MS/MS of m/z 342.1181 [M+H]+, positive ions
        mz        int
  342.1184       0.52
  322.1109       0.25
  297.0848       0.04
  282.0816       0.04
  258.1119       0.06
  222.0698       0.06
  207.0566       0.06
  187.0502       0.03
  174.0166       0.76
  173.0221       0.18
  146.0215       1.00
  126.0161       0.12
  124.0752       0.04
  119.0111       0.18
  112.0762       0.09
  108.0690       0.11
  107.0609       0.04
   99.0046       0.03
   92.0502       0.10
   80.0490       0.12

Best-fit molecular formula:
C14H14F3N5O2
State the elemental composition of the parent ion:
C14H15F3N5O2+
MS2 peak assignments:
322.1109 C14H14F2N5O2+; 174.0166 C7H3F3NO+; 146.0215 C6H3F3N+
Sum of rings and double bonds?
9
List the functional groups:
amide; methoxy; pyridine; pyrrolidine; trifluoromethyl
Give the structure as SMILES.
c1cncc(C(F)(F)F)c1C(=O)N1CC(OC)C(c2c[nH]nn2)C1
Instrument:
Bruker timsTOF Pro 2
Energy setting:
20/40/60 eV combined
Collision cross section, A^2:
170.2
